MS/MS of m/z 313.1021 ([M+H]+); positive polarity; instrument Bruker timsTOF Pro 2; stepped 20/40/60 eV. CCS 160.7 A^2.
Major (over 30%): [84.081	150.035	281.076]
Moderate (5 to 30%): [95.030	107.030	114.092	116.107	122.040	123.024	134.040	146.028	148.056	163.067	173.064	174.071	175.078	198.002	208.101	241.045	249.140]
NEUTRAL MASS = 312.0944
CANDIDATE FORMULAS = C14H17FN2O3S (+1.4 ppm), C11H15F3N2O5 (+4.9 ppm), C11H21FN2O3S2 (-9.4 ppm); 57 CHNOPSFCl formulas within 10 ppm
FORMULA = C14H17FN2O3S
SMILES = C=CCN(CCOC)S(=O)(=O)c1c[nH]c2cccc(F)c12
